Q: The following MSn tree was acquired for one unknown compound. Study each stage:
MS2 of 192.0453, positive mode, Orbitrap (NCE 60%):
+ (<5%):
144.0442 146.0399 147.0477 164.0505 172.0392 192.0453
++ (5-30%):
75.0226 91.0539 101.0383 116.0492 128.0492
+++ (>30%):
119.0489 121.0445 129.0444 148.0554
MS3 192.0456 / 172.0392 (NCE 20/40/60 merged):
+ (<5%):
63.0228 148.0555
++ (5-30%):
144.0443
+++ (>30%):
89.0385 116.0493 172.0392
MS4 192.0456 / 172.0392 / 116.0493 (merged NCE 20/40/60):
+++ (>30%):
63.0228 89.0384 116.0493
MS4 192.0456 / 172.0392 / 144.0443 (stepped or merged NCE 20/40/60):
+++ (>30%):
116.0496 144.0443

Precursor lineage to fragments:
C10H7FNO2+, minus FH gives C10H6NO2+, minus C2O2 gives C8H6N+
C10H7FNO2+, minus FH gives C10H6NO2+, minus CO gives C9H6NO+
Precursor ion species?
[M+H]+
From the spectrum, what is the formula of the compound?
C10H6FNO2
Proposed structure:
O=C(O)c1c(F)ccc2ccncc12
Give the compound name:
7-fluoroisoquinoline-8-carboxylic acid
